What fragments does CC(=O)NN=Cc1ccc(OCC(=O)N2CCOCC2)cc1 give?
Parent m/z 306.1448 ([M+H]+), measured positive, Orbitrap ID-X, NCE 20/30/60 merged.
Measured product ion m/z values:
strong (>30%): 100.075 [C5H10NO+] 264.134 [C13H18N3O3+] 306.145 [C15H20N3O4+]
medium (5-30%): 56.049 [C3H6N+] 60.044 [C2H6NO+] 70.065 [C4H8N+] 86.060 [C4H8NO+] 88.075 [C4H10NO+] 128.070 [C6H10NO2+] 219.077 [C11H11N2O3+] 222.112 [C12H16NO3+] 247.108 [C13H15N2O3+]
